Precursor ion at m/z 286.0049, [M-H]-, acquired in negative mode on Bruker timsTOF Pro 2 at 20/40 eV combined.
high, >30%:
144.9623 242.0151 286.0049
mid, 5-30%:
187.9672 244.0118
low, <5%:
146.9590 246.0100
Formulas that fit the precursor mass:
C7H8ClF2N3O5 (+0.4 ppm), C12H11Cl2NO3 (+2.0 ppm), C13H6ClN3O3 (+8.4 ppm); 48 CHNOPSFCl formulas within 10 ppm
Based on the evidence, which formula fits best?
C12H11Cl2NO3
Suggested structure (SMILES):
O=C(O)C1CCN(C(=O)c2ccc(Cl)c(Cl)c2)C1
